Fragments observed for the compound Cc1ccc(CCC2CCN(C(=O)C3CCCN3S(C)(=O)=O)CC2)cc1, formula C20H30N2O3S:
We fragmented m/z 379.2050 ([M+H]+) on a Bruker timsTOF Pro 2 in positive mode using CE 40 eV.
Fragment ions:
70.0662 <10%> = C4H8N+ | 148.0434 <100%> = C5H10NO2S+ | 204.1757 <15%> = C14H22N+ | 232.1705 <27%> = C15H22NO+
CCS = 197.0
